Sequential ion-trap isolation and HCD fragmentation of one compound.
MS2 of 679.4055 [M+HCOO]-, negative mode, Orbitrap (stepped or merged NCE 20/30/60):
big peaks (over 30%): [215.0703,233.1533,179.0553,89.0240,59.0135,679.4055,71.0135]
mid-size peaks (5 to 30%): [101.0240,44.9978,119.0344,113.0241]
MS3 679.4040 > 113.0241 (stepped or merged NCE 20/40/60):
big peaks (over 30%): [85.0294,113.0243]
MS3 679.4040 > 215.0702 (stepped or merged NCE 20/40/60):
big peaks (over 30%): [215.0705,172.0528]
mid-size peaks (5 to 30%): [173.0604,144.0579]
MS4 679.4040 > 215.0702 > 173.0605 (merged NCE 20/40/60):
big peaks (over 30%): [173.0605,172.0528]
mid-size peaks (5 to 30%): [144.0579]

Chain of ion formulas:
C37H59O11- -(C32H54O8)-> C5H5O3-
1. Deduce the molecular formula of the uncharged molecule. C36H58O9
2. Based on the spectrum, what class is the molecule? Steroids and steroid derivatives / Cucurbitacins
3. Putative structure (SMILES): CC(CC=CC(C)(C)O)C1CCC2(C)C3C(OC4OC(CO)C(O)C(O)C4O)C=C4C(CCC(O)C4(C)C)C3(C=O)CCC12C
4. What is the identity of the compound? Momordicoside L
